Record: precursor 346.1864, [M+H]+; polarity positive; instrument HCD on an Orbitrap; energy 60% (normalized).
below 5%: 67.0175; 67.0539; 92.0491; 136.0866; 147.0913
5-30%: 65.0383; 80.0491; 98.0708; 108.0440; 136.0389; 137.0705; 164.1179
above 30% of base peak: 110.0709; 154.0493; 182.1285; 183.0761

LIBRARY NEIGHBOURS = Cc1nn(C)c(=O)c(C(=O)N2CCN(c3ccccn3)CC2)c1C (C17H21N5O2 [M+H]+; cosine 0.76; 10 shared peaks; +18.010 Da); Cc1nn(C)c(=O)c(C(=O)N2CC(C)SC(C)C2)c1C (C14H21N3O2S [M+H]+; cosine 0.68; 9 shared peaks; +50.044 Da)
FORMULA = C17H23N5O3
SMILES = Cc1nn(C)c(=O)c(C(=O)Nc2cc(C3CCCOC3)nn2C)c1C
